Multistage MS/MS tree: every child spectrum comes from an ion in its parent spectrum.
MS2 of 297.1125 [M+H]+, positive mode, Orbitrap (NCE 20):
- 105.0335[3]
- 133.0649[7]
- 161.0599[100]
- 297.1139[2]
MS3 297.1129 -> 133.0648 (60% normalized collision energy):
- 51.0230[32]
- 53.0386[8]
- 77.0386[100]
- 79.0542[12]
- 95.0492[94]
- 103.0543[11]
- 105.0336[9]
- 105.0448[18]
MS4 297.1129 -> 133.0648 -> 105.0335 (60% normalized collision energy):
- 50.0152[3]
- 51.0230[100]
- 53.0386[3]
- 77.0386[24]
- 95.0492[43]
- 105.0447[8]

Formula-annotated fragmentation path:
C18H17O4+ -(C9H8O3)-> C9H9O+ -(C2H4)-> C7H5O+
So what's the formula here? C18H16O4. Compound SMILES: O=C(CCC(=O)c1ccc2c(c1)OCCO2)c1ccccc1. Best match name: Dalosirvat.
